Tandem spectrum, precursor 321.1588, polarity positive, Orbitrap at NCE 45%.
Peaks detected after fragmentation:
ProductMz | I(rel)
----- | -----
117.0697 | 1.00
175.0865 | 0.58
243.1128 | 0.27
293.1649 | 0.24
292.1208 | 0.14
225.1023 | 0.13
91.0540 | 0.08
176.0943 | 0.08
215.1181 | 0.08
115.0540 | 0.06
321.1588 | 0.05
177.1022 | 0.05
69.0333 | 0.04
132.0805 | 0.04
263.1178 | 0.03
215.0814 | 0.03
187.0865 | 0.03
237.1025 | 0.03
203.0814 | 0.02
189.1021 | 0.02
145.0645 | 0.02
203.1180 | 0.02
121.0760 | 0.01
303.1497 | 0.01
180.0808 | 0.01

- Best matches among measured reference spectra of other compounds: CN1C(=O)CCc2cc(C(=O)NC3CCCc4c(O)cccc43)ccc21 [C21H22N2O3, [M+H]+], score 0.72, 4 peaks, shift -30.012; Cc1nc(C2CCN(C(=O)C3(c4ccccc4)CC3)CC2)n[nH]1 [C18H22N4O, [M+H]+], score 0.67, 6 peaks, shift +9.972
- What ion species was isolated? [M+H]+
- Composition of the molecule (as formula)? C20H20N2O2
- What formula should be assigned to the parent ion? C20H21N2O2+
- Functional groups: amide, lactam, benzene ring
- Identify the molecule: N-[4-(2-oxopyrrolidin-1-yl)phenyl]-1-phenylcyclopropanecarboxamide
- Connectivity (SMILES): O=C1CCCN1c1ccc(NC(=O)C2(c3ccccc3)CC2)cc1
